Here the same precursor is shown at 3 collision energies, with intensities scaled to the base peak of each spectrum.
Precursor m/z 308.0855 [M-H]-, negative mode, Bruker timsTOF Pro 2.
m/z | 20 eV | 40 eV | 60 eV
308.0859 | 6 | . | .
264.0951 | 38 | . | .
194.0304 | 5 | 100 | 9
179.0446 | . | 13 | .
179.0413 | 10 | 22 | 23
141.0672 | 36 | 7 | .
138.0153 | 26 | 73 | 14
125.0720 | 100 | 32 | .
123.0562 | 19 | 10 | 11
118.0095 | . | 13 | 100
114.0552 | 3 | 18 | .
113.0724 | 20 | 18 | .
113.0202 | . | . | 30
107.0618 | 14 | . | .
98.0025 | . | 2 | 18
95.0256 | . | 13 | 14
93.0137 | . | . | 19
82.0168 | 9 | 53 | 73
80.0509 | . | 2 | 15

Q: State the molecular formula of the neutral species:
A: C14H13F2N3O3
Q: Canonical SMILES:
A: O=C(O)C1CCCN1Cc1nc(-c2ccc(F)c(F)c2)no1
